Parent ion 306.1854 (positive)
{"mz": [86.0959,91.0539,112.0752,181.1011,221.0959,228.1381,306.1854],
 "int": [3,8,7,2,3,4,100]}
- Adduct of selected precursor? [M+H]+
- Top-ranked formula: C21H23NO
- Calculated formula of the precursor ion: C21H24NO+
- Annotated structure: O=C(C1CC1(c1ccccc1)c1ccccc1)N1CCCCC1
- Which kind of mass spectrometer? Orbitrap ID-X
- CE: 20% (normalized)
